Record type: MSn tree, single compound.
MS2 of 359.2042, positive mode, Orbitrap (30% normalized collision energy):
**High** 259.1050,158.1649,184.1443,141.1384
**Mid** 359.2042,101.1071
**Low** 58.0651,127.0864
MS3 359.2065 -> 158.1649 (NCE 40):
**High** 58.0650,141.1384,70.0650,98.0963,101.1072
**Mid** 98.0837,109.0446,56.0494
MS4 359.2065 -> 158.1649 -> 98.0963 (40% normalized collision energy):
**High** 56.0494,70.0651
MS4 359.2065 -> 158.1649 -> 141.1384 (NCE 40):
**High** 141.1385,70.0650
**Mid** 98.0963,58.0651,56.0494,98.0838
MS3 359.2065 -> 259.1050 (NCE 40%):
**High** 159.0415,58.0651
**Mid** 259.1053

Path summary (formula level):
C17H26F3N4O+ -(C9H6F3NO)-> C8H20N3+ -(C2H8N2)-> C6H12N+
C17H26F3N4O+ -(C9H6F3NO)-> C8H20N3+ -(H3N)-> C8H17N2+
C17H26F3N4O+ -(C5H12N2)-> C12H14F3N2O+
Q: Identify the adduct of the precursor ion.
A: [M+H]+
Q: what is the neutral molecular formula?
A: C17H25F3N4O
Q: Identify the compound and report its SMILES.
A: CC(CN1CCN(C)CC1)NC(=O)NCc1cccc(C(F)(F)F)c1
